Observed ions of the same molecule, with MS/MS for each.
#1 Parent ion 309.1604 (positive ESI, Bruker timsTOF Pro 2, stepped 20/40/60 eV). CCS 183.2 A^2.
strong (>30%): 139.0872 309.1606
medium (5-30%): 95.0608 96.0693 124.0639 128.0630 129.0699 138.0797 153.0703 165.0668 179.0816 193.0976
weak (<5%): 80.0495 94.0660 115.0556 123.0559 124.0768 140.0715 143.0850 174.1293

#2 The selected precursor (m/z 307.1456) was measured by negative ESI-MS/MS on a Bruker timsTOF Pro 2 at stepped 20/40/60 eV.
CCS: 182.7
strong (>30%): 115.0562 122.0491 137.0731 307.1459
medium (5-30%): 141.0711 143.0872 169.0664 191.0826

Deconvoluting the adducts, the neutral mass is 308.1531 from 309.1604 as [M+H]+; 308.1529 from 307.1456 as [M-H]-.
Molecular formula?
C19H20N2O2
What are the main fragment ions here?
from the [M-H]- precursor, 169.0664 C12H9O-, 141.0711 C11H9-, 137.0731 C7H9N2O-, 122.0491 C6H6N2O-, 115.0562 C9H7-
Annotation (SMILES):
c1c(NC(=O)C2CC23CCc2ccccc23)c(C)cc(=O)n1C
Exam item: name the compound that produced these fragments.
N-(1,4-dimethyl-6-oxo-1,6-dihydropyridin-3-yl)-2',3'-dihydrospiro[cyclopropane-1,1'-indene]-3-carboxamide
